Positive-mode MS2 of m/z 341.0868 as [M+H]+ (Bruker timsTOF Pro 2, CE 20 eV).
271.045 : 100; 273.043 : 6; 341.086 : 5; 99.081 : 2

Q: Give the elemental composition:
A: C15H21BrN2O2
Q: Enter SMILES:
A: C1COCCC1CN(C(=O)CCC)c1ccc(Br)cn1
